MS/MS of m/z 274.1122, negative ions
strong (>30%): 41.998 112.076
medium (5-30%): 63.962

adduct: [M-H]-
neutral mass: 275.1191
formula: C12H21NO4S
fragments: 112.076 C6H10NO-, 63.962 O2S-, 41.998 CNO-
smiles: O=C(NS(=O)(=O)CC1CCCCO1)C1CCCC1
instrument: Orbitrap ID-X
collision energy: NCE 60
